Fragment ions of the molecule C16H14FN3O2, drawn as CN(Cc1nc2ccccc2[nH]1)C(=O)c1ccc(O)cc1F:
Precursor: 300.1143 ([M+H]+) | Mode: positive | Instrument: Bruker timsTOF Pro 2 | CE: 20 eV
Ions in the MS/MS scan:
119.0611:5 131.0614:95 139.0198:37[C7H4FO2+] 162.1033:100 170.0618:3[C8H9FNO2+] 300.1144:95[C16H15FN3O2+]
